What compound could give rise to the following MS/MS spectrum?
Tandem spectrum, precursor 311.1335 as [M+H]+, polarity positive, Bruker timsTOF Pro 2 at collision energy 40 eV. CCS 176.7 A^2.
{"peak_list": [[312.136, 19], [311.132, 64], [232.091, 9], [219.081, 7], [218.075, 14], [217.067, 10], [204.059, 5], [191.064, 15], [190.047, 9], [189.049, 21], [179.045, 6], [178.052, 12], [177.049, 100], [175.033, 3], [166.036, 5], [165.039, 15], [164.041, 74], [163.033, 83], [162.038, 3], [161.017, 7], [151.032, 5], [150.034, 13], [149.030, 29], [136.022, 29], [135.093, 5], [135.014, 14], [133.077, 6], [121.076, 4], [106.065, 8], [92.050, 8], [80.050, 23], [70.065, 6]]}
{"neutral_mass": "310.1252", "precursor_ion": "C17H19N4S+", "fragments": "177.049 C9H9N2S+, 164.041 C8H8N2S+, 163.033 C8H7N2S+, 136.022 C7H6NS+, 80.050 C5H6N+", "formula": "C17H18N4S", "rdbe": "11", "groups": "tertiary amine, aniline nitrogen, pyridine, piperazine, thiophene", "smiles": "c1cc(CN2CCN(c3ccnc4ccsc34)CC2)ccn1"}
